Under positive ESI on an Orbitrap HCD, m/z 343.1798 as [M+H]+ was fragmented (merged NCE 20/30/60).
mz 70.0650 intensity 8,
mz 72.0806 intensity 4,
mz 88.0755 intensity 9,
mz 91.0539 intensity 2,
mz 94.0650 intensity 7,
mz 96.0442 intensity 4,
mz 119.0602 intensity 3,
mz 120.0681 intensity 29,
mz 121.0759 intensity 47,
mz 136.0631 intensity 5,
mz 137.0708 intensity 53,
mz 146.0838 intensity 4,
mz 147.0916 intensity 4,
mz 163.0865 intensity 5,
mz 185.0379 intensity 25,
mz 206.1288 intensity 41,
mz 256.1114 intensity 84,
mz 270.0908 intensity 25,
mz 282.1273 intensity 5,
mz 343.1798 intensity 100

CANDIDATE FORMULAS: C15H26N4O3S (-0.1 ppm), C15H32ClO4P (-0.4 ppm), C23H22N2O (-2.0 ppm), C12H27FN4O4S (-3.5 ppm), C13H31N2O4PS (-4.9 ppm); 22 CHNOPSFCl formulas within 5 ppm
FORMULA: C15H26N4O3S
SMILES: C1CN(CCO)CCN1c1ccc(S(=O)(=O)N(CC)CC)cn1
NAME: N,N-diethyl-6-[4-(2-hydroxyethyl)-1-piperazinyl]-3-pyridinesulfonamide
